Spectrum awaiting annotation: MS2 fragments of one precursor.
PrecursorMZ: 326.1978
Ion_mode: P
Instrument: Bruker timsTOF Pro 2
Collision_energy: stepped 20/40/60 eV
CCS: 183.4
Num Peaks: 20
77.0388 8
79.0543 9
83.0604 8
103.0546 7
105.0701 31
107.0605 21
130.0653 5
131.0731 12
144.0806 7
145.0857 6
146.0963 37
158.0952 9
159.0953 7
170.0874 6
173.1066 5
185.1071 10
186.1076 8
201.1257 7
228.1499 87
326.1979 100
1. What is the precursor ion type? [M+H]+
2. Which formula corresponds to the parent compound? C18H23N5O
3. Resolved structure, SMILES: CCc1noc(C(C)Nc2cnn(-c3cc(C)ccc3C)c2C)n1
